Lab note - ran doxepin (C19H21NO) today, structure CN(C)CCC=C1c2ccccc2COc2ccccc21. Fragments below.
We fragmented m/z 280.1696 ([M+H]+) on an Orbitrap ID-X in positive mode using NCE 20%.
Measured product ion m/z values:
58.065 -- 8 [C3H8N+]
84.080 -- 2 [C5H10N+]
107.049 -- 15 [C7H7O+]
117.069 -- 3 [C9H9+]
235.111 -- 16 [C17H15O+]
280.169 -- 100 [C19H22NO+]
